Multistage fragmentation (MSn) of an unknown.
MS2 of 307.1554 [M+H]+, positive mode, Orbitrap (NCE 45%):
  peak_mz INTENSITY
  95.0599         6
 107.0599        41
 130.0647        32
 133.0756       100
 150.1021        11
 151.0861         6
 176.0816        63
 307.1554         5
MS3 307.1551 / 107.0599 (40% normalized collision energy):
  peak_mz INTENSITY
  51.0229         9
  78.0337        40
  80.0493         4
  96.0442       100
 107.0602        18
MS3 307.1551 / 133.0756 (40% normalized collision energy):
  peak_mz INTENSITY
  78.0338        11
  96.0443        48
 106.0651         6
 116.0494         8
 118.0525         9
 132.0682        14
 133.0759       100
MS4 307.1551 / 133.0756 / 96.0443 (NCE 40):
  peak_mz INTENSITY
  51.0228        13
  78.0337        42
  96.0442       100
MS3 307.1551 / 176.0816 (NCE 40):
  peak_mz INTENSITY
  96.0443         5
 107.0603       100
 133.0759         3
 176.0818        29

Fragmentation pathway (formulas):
C18H19N4O+, minus C12H12N2O gives C6H7N2+
C18H19N4O+, minus C10H10N2O gives C8H9N2+
C18H19N4O+, minus C9H9N gives C9H10N3O+
- Proposed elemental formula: C18H18N4O
- Suggested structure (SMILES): O=C(Cc1c[nH]c2ccccc12)NC1CN(c2ccccn2)C1
